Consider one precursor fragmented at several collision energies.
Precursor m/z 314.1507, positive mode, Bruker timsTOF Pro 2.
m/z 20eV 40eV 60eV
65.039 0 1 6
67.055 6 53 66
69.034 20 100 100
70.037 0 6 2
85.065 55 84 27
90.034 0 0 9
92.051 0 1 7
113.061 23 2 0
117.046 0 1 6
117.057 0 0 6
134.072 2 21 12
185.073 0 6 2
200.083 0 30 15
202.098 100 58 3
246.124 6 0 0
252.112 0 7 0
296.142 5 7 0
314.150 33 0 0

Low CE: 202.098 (C11H12N3O+) most intense. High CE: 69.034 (C4H5O+) most intense.
So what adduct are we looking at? [M+H]+. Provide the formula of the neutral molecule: C17H19N3O3. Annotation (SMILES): O=C(Nc1cccc(-c2noc(C3CC3)n2)c1)C1CCOCC1.
